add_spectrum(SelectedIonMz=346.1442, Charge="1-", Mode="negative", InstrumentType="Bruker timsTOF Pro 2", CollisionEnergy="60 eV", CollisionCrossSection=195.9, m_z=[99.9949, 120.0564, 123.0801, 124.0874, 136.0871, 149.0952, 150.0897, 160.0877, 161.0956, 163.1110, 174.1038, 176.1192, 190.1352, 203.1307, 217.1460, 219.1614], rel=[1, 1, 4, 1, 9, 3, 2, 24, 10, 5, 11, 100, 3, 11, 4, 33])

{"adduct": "[M-H]-", "neutral_mass": "347.1513", "formula": "C17H22ClN5O", "fragments": "219.1614 C12H19N4-, 217.1460 C12H17N4-, 203.1307 C11H15N4-, 176.1192 C10H14N3-, 174.1038 C10H12N3-, 160.0877 C9H10N3-, 136.0871 C7H10N3-, 123.0801 C8H11O-", "groups": "amide, pyrrolidine, aryl chloride", "smiles": "CC(C)c1n[nH]c(C2CN(C(=O)c3cc(Cl)c[nH]3)CC2C2CC2)n1"}
